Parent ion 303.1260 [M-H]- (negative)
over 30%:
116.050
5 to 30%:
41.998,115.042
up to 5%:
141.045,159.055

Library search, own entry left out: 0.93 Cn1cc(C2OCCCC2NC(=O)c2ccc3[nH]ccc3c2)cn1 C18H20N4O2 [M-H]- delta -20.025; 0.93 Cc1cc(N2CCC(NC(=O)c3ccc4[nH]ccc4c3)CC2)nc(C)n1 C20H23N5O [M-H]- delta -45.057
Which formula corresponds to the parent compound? C18H16N4O
Can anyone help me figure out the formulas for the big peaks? 116.050 C8H6N-; 115.042 C8H5N-; 41.998 CNO-
Diagnostic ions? 41.998 = cyanate
Give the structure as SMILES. Cn1cnc2cc(CNC(=O)c3ccc4cc[nH]c4c3)ccc21
State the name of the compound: N-[(1-METHYL-1H-1,3-BENZODIAZOL-5-YL)METHYL]-1H-INDOLE-6-CARBOXAMIDE
Which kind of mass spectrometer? Orbitrap ID-X
Collision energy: 60% (normalized)
